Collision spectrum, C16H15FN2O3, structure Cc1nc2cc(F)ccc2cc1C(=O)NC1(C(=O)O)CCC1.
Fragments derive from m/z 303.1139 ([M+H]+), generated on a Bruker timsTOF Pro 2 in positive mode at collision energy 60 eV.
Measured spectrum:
(133.0453, 1.00),
(134.0390, 0.07),
(140.0511, 0.05),
(146.0407, 0.06) (C9H5FN+),
(158.0425, 0.02) (C10H5FN+),
(159.0490, 0.05) (C10H6FN+),
(160.0563, 0.72) (C10H7FN+),
(161.0641, 0.66) (C10H8FN+),
(184.0564, 0.02),
(185.0653, 0.03),
(188.0502, 0.05) (C11H7FNO+),
(190.0666, 0.03) (C11H9FNO+)
Ion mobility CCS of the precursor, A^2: 170.9
